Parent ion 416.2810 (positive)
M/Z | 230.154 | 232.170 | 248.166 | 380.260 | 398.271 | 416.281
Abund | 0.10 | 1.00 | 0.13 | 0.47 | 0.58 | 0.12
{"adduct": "[M+H]+", "neutral_mass": "415.2723", "formula": "C25H37NO4", "fragments": "398.271 C25H36NO3+; 380.260 C25H34NO2+; 248.166 C15H22NO2+; 232.170 C15H22NO+; 230.154 C15H20NO+", "class": "Benzenoids > Benzene and substituted derivatives > Benzyl alcohols", "name": "salmeterol", "smiles": "OCc1cc(C(O)CNCCCCCCOCCCCc2ccccc2)ccc1O", "instrument": "Orbitrap ID-X", "collision_energy": "NCE 20%"}
